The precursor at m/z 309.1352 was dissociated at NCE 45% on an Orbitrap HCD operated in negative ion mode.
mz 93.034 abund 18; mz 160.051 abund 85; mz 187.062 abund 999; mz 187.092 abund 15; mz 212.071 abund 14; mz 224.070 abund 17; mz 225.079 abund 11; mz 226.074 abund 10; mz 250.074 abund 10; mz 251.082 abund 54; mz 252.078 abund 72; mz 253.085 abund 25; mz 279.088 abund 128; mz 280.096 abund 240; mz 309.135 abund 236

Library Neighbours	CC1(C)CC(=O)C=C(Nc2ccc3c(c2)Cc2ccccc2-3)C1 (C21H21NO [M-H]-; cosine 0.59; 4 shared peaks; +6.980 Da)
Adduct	[M-H]-
Neutral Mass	310.1430
Candidate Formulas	C17H26OS2 (-0.1 ppm), C17H18N4O2 (-1.6 ppm), C14H24F2O3S (+3.4 ppm); 18 CHNOPSFCl formulas within 5 ppm
Formula	C17H18N4O2
Fragments	280.096 C15H12N4O2-; 279.088 C15H11N4O2-; 252.078 C14H10N3O2-; 187.062 C9H7N4O-; 160.051 C8H6N3O-
Smiles	c1(C2C3=C(CCCC3=O)Nc3ncnn32)ccc(OCC)cc1
